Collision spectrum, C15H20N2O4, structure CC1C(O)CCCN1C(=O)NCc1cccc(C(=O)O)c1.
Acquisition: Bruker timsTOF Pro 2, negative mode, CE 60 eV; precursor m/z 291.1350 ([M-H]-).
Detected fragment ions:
# +++, 30-100%
77.040 [C6H5-] 84.046 [C4H6NO-] 92.051 [C6H6N-] 94.066 [C6H8N-] 112.076 [C6H10NO-]
# ++, 5-30%
70.030 [C3H4NO-] 80.051 [C5H6N-] 94.030 [C5H4NO-] 96.046 [C5H6NO-] 98.061 [C5H8NO-] 108.044 [C6H6NO-] 110.060 [C6H8NO-]
CCS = 168.0
